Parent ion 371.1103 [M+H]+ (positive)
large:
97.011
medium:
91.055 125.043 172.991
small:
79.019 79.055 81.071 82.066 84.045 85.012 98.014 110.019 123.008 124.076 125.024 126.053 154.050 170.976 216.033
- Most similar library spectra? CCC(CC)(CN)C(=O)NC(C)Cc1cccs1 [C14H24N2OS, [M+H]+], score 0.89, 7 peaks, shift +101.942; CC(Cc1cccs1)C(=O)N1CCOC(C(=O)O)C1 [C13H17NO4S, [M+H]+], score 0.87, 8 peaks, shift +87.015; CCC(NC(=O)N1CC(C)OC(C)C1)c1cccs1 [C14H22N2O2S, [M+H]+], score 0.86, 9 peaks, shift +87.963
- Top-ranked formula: C16H22N2O4S2
- 2D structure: Cc1oc(C(=O)N(C)C(C)Cc2ccsc2)cc1S(=O)(=O)N(C)C
- Instrument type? Bruker timsTOF Pro 2
- CE: 60 eV
- Collision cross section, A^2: 181.4
